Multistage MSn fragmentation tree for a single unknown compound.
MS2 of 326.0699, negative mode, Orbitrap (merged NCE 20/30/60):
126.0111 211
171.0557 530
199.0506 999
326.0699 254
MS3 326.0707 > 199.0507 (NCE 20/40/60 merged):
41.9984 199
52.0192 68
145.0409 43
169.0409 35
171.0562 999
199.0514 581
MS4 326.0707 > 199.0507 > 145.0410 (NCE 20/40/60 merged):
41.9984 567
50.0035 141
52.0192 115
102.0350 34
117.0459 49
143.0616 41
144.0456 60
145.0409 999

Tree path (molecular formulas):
C17H13ClN3O2- -(C6H6ClN)-> C11H7N2O2- -(C3H2O)-> C8H5N2O-
Which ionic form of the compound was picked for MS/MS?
[M-H]-
Which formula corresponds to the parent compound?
C17H14ClN3O2
Report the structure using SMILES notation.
O=C(CCc1nc(=O)c2ccccc2[nH]1)Nc1cccc(Cl)c1
